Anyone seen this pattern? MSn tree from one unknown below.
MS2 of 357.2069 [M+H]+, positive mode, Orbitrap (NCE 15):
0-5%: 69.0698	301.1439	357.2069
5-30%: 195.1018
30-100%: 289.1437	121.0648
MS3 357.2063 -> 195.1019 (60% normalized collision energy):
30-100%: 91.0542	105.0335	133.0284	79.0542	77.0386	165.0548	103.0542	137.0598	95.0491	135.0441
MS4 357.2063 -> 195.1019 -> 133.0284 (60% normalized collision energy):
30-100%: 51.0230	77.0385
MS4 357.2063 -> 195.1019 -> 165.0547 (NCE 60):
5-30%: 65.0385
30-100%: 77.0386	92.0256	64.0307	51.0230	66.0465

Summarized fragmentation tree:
C22H29O4+ -(C11H14O)-> C11H15O3+ -(C3H10O)-> C8H5O2+
C22H29O4+ -(C11H14O)-> C11H15O3+ -(C2H6)-> C9H9O3+
Give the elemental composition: C22H28O4
Which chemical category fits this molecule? Stilbenes
What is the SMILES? COc1cc(CCc2ccc(OCC=C(C)C)cc2)cc(OC)c1OC
